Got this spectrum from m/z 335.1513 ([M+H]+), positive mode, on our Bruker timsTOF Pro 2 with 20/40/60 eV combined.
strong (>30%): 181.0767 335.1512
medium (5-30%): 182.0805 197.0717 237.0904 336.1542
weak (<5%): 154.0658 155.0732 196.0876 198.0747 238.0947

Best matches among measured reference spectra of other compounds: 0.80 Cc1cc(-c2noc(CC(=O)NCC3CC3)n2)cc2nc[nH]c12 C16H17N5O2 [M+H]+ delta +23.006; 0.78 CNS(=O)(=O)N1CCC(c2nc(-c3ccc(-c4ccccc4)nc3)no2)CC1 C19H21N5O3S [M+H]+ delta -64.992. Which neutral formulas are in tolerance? C12H18N10S (+1.1 ppm), C16H27FO2S2 (+1.1 ppm), C19H18N4O2 (+3.1 ppm); 55 CHNOPSFCl formulas within 10 ppm. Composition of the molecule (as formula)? C19H18N4O2. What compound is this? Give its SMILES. CC1(c2nc(-c3ccc(-c4ccccc4)nc3)no2)CCNC(=O)C1.
